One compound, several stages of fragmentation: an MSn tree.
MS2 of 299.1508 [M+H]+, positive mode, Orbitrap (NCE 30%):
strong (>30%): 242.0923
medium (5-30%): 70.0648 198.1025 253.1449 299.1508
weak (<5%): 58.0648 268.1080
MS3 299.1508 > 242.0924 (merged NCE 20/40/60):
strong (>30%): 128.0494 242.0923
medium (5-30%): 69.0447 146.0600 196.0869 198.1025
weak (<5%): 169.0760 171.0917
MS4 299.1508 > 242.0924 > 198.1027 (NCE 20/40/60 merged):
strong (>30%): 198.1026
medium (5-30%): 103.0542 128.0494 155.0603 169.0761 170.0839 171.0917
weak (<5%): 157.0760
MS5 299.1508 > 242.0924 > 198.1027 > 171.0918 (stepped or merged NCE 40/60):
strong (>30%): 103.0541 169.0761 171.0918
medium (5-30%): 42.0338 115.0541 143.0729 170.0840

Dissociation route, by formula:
C16H19N4O2+ -(C3H7N)-> C13H12N3O2+ -(CO2)-> C12H12N3+ -(CHN)-> C11H11N2+
{"formula": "C16H18N4O2", "smiles": "CN1CCN(c2nc(C(=O)O)cc(-c3ccccc3)n2)CC1"}
